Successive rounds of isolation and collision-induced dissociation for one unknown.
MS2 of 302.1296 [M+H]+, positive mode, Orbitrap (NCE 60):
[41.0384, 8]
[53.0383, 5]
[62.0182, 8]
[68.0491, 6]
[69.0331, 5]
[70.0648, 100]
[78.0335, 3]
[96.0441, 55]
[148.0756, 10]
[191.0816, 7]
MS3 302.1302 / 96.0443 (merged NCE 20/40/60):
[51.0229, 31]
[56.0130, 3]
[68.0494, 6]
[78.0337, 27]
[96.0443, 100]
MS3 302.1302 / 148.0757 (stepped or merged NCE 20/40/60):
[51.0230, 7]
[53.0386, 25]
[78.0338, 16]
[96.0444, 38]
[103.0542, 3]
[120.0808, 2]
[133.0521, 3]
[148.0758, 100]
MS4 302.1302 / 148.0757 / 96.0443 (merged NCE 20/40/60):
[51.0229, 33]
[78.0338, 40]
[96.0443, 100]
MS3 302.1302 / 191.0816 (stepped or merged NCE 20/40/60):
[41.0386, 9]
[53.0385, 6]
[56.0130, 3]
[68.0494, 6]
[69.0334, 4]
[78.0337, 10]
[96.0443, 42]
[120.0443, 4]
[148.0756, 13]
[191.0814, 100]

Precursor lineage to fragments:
C16H17FN3O2+, minus C11H11FN2O gives C5H6NO+
C16H17FN3O2+, minus C7H7FN2O gives C9H10NO+, minus C4H4 gives C5H6NO+
C16H17FN3O2+, minus C6H6FN gives C10H11N2O2+
Formula: C16H16FN3O2. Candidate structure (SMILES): O=C(Nc1ccc(F)cc1)N1CCC(Oc2ccccn2)C1.
